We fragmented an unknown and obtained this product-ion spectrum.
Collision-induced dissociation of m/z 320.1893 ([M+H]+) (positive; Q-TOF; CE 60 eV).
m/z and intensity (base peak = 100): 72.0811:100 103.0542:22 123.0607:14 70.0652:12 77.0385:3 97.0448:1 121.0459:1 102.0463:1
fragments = 123.0607 C8H8F+; 103.0542 C8H7+; 72.0811 C4H10N+; 70.0652 C4H8N+
formula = C16H22FN5O
rdbe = 8
smiles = CN(C)CCn1ccc(NC(=O)NCCc2cccc(F)c2)n1
